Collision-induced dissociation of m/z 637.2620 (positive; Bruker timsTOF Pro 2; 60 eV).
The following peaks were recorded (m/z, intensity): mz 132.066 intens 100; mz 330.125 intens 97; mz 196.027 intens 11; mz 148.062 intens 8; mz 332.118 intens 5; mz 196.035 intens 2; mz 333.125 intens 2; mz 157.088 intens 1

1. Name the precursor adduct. [2M+Na]+
2. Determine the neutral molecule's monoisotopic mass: 307.1354
3. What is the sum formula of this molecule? C15H21N3O2S
